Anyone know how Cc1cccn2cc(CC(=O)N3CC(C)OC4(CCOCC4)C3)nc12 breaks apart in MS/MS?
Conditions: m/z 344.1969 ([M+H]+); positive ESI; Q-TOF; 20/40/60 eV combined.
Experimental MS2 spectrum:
strong (>30%): 145.0768 344.1975
medium (5-30%): 173.0717 119.0609 326.1864
weak (<5%): 92.0497 191.0821 230.1290 172.1341 97.0649
